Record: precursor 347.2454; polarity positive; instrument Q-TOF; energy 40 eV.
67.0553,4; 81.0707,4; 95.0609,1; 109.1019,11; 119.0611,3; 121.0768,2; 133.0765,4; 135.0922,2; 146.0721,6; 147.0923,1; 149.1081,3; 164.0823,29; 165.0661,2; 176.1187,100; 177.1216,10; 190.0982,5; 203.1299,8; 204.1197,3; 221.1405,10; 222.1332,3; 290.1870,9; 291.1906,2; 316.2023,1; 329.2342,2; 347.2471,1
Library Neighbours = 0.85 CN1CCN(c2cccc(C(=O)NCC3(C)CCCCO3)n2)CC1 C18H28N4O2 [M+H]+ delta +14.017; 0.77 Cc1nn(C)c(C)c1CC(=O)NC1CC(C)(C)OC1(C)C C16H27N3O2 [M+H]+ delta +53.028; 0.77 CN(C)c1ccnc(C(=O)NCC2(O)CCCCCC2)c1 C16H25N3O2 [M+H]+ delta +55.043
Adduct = [M+H]+
Neutral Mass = 346.2369
Candidate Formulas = C16H31FN4O3 (+0.3 ppm), C18H35ClN2O2 (-1.7 ppm), C19H30N4O2 (+3.6 ppm), C24H30N2 (-8.0 ppm); 15 CHNOPSFCl formulas within 10 ppm
Formula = C19H30N4O2
Smiles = c1(C(=O)NC(CCO)C2CCCC2)cccc(N2CCN(C)CC2)n1
Name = N-(1-cyclopentyl-3-hydroxypropyl)-6-(4-methylpiperazin-1-yl)pyridine-2-carboxamide
